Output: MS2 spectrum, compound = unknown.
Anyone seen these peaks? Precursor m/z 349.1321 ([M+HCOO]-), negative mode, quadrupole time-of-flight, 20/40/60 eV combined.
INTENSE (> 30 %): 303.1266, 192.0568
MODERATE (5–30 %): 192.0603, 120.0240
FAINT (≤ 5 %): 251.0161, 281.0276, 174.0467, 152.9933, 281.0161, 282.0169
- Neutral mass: 304.1336
- Composition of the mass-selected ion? C16H18FN4O4-
- List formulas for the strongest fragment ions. 303.1266 C15H16FN4O2-; 174.0467 C9H5FN3-; 120.0240 C7H3FN-
- Which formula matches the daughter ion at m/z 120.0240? C7H3FN-
- Characteristic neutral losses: CH2O2 (formic acid from the adduct) to 303.1266
- Assigned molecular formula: C15H17FN4O2
- Degrees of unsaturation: 9
- Anyone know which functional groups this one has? amide, aniline nitrogen, nitrile, benzene ring, piperidine, aryl fluoride
- Structure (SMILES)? N#Cc1cc(NCC(=O)N2CCCC(C(N)=O)C2)ccc1F
